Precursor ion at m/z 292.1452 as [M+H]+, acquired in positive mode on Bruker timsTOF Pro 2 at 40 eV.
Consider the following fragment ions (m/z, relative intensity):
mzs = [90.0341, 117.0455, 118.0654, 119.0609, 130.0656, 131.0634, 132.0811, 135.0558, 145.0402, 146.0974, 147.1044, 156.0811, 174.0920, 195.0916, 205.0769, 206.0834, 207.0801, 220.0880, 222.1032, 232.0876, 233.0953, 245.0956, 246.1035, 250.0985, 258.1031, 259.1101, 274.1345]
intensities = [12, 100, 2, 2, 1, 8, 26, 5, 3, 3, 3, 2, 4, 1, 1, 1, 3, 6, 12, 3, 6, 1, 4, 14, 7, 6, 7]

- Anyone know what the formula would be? C18H17N3O
- Top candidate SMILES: Cc1nc(C(=O)N2c3ccccc3CCC2C)ccc1C#N
